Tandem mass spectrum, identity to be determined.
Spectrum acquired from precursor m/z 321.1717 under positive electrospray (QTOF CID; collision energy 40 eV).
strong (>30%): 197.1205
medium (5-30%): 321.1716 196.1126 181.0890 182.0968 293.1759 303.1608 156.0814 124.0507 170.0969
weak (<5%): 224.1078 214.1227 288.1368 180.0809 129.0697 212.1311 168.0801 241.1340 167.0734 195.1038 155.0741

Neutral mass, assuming [M+H]+: 321.1717 - 1.0073 = 320.1644 Da.
Of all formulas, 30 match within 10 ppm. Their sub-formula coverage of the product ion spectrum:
C16H21FN4O2 -1.3 ppm, 87%
C19H20N4O +2.2 ppm, 98%
C9H18F2N10O +3.5 ppm, 99%
C11H24N6O3S +4.3 ppm, 85%
Candidate C19H20N4O preferred (+2.2 ppm, RDBE 12); candidates such as C9H18F2N10O achieve the same coverage only with more heteroatom kinds.
Taking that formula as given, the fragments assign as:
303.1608 C19H19N4+, loss of water (H2O)
293.1759 C18H21N4+, loss of carbon monoxide (CO)
197.1205 C14H15N+, loss of C5H6N3O
196.1126 C14H14N+, loss of C5H7N3O
182.0968 C13H12N+, loss of C6H9N3O
181.0890 C13H11N+, loss of C6H10N3O
170.0969 C12H12N+, loss of C7H9N3O
156.0814 C11H10N+, loss of C8H11N3O
124.0507 C5H6N3O+, loss of C14H15N
Fragment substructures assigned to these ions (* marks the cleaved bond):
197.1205 *c1cc(C2CC2)nc2c(C)cc(C)cc12
196.1126 *c1cc(C2CC2)nc2c(C)cc(C)cc12
156.0814 *c1cc(*)c2cc(C)cc(C)c2n1
124.0507 *C(=O)Nc1ccn(C)n1
Confirmed: Cc1cc(C)c2nc(C3CC3)cc(C(=O)Nc3ccn(C)n3)c2c1 (C19H20N4O).
Remember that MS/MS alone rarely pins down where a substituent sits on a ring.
